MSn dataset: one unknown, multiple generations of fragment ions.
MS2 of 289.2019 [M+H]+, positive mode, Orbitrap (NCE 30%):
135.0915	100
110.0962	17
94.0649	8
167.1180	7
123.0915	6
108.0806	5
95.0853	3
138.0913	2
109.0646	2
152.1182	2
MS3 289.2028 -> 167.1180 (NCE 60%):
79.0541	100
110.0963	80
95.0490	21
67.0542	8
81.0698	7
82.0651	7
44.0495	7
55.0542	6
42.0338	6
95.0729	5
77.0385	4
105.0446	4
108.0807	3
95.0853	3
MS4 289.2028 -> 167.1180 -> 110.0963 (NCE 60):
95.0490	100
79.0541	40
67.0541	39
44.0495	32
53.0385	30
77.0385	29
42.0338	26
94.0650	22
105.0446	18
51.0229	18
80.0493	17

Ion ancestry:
C16H25N4O+ -(C7H10N2)-> C9H15N2O+ -(C2H3NO)-> C7H12N+
Formula	C16H24N4O
Smiles	Cn1ncc(C2CC2)c1CNC(=O)C1NCC12CCCC2
